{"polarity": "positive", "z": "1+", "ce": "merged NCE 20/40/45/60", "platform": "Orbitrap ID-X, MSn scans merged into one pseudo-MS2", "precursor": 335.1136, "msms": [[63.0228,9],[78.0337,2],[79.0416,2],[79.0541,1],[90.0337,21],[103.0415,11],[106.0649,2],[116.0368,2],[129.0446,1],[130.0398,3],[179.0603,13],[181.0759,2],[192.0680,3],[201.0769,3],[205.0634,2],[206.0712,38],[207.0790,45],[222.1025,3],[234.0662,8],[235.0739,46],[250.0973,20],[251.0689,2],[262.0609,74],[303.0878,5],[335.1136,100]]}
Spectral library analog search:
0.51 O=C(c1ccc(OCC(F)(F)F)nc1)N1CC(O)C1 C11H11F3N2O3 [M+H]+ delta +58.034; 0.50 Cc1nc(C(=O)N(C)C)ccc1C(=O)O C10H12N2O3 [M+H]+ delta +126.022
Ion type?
[M+H]+
What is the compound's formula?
C18H14N4O3
Looking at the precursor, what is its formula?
C18H15N4O3+
Fragment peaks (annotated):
303.0878 C17H11N4O2+, 63.0228 C5H3+
Connectivity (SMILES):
COC(=O)c1ccc(Oc2nc3ccccc3n3c(C)nnc23)cc1
